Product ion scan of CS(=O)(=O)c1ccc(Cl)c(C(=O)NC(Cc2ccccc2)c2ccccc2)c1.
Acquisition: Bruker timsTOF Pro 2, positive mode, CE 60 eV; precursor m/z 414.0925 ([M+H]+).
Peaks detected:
Product m/z,RA
103.055,100
166.078,91
165.071,68
179.086,22
181.102,20
77.039,17
153.071,11
216.972,9
Ion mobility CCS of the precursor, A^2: 195.8
